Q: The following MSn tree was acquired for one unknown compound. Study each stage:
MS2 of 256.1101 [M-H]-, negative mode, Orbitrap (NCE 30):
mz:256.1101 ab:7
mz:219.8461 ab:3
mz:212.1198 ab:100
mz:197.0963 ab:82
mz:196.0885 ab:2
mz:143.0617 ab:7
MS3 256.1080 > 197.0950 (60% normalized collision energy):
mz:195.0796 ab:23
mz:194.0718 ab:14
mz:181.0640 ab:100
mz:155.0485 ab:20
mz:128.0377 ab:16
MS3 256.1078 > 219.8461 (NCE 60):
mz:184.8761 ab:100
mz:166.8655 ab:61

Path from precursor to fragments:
C14H14N3O2- -(C2H3O2)-> C12H11N3-
Question: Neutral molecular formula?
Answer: C14H15N3O2
Question: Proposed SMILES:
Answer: Cn1nc(C2CC2)c2c(C(=O)O)cc(C3CC3)nc21
